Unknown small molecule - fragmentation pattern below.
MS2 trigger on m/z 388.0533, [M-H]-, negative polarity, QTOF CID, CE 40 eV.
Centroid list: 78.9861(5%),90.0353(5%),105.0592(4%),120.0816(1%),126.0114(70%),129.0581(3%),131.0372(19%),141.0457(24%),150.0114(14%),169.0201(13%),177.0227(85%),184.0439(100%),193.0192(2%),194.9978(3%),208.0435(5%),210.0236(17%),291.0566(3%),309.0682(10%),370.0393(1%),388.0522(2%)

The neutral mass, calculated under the [M-H]- assumption, is 388.0533 + 1.0073 = 389.0606 Da.
Elemental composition C18H16ClN3O3S (+1.3 ppm, RDBE 12), picked from 187 formulas within 10 ppm.
Here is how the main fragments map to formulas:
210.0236 C9H8NO3S-, loss of C9H7ClN2
184.0439 C8H10NO2S-, loss of C10H5ClN2O
177.0227 C9H6ClN2-, loss of C9H9NO3S
141.0457 C9H5N2-, loss of C9H10ClNO3S
105.0592 C7H7N-, loss of C11H8ClN2O3S
78.9861 CH3O2S-, loss of C17H12ClN3O
Substructure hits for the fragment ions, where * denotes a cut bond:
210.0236 *C(=O)Nc1cccc(S(C)(=O)=O)c1C
184.0439 *Nc1cccc(S(C)(=O)=O)c1C
177.0227 *c1cnn(-c2ccccc2Cl)c1
141.0457 *c1cnn(-c2ccccc2*)c1
On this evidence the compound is 1-(2-chlorophenyl)-N-(3-methanesulfonyl-2-methylphenyl)-1H-pyrazole-4-carboxamide (C18H16ClN3O3S), SMILES Cc1c(NC(=O)c2cnn(-c3ccccc3Cl)c2)cccc1S(C)(=O)=O.
